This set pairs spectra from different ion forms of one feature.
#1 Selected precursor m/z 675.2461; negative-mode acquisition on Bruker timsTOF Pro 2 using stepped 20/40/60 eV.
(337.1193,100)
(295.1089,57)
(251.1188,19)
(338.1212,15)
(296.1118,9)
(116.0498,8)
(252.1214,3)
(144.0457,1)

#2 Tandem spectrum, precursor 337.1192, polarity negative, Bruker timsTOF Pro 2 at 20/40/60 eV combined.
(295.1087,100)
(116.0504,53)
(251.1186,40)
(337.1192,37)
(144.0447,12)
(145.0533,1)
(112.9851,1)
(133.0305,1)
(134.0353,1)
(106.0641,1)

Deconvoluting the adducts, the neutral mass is 338.1267 from 675.2461 as [2M-H]-; 338.1265 from 337.1192 as [M-H]-.
Molecular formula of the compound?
C19H18N2O4
Dominant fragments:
from the [2M-H]- precursor, 337.1193 C19H17N2O4-; 295.1089 C17H15N2O3-; 251.1188 C16H15N2O-; 116.0498 C8H6N-
Any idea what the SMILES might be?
CC(=O)N1c2ccccc2CC1C(=O)NCc1cccc(C(=O)O)c1
